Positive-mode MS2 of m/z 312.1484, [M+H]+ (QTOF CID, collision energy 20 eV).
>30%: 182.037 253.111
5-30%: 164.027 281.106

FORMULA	C15H22ClN3O2
SMILES	C(NC(=O)c1cc(Cl)ccc1NCC)(C(=O)NC)C(C)C
